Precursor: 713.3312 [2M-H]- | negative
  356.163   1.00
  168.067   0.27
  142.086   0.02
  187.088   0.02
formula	C19H23N3O4
name	4-{[2-(3-cyanophenyl)morpholine-4-carbonyl]amino}cyclohexane-1-carboxylic acid
smiles	N#Cc1cccc(C2CN(C(=O)NC3CCC(C(=O)O)CC3)CCO2)c1
instrument	Bruker timsTOF Pro 2
collision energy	stepped 20/40/60 eV
ccs	273.5
